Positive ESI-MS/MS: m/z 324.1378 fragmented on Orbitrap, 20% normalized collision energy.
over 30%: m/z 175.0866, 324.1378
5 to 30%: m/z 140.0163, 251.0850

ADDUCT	[M+H]+
NEUTRAL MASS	323.1304
FORMULA	C15H21N3O3S
SMILES	CS(=O)(=O)C1CCN(C(=O)c2cccnc2N2CCCC2)C1
